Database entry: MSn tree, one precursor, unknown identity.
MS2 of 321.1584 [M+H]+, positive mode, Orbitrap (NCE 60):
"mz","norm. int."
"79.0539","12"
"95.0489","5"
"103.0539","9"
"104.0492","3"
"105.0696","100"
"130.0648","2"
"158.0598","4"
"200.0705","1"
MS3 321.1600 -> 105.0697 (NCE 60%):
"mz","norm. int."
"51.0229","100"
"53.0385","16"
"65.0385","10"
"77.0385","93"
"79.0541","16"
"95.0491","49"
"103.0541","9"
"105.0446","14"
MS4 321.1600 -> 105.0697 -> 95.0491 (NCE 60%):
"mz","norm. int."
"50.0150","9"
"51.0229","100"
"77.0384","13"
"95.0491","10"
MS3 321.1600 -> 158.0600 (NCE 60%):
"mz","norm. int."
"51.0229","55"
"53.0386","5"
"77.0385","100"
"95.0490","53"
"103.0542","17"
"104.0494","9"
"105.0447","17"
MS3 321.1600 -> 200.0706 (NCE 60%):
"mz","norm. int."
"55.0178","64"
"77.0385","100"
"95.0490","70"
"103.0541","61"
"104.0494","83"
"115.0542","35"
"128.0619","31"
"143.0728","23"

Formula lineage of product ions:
C20H21N2O2+ -(C12H12N2O2)-> C8H9+
C20H21N2O2+ -(C10H13NO)-> C10H8NO+
C20H21N2O2+ -(C8H11N)-> C12H10NO2+
{"formula": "C20H20N2O2", "name": "N-[(2-METHYLPHENYL)METHYL]-3-(3-PHENYL-1,2-OXAZOL-4-YL)PROPANAMIDE", "smiles": "c1ccccc1-c1nocc1CCC(=O)NCc1ccccc1C"}
